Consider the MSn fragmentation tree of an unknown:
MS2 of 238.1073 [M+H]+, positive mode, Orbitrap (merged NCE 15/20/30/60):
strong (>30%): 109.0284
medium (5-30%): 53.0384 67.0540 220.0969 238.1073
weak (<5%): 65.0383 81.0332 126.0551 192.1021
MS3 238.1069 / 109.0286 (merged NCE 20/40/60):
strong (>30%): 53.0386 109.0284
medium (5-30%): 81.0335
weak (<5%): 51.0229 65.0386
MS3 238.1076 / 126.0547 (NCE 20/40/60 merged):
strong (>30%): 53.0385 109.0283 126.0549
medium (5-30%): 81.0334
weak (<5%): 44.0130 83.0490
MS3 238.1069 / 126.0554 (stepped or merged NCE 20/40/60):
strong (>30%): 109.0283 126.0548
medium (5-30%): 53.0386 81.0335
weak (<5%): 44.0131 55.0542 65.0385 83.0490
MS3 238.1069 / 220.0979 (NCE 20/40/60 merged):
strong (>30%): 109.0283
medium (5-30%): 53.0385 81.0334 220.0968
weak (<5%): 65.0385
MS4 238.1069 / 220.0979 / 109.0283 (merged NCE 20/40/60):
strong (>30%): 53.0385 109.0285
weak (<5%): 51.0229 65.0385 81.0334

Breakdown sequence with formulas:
C12H16NO4+, minus C6H11NO2 gives C6H5O2+
C12H16NO4+, minus C6H8O2 gives C6H8NO2+
C12H16NO4+, minus C6H8O2 gives C6H8NO2+
C12H16NO4+, minus H2O gives C12H14NO3+, minus C6H9NO gives C6H5O2+
Which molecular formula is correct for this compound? C12H15NO4. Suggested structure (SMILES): Cc1ccoc1C(=O)NC1CCC(C(=O)O)C1.
